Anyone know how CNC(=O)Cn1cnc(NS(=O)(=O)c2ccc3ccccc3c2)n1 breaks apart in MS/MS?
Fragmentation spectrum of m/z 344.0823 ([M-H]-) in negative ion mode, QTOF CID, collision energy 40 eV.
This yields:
mz[103.969]=29 mz[127.055]=373 mz[137.047]=27 mz[142.066]=341 mz[143.051]=108 mz[167.062]=194 mz[191.017]=565 mz[206.028]=406 mz[207.068]=142 mz[208.076]=308 mz[231.023]=999 mz[271.030]=51 mz[272.036]=26 mz[273.045]=232 mz[344.082]=35
